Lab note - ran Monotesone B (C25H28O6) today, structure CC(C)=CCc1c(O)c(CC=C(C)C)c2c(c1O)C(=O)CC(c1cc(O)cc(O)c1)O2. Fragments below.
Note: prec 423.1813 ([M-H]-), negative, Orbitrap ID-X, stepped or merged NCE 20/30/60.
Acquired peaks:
65.0029 ... 0.08; 109.0291 ... 0.02 = C6H5O2-; 133.0656 ... 0.14; 134.0369 ... 0.02 = C8H6O2-; 135.0448 ... 1.00 = C8H7O2-; 175.0030 ... 0.03; 243.1380 ... 0.03 = C16H19O2-; 261.1482 ... 0.05 = C16H21O3-; 287.1272 ... 0.75 = C17H19O4-; 423.1789 ... 0.28 = C25H27O6-
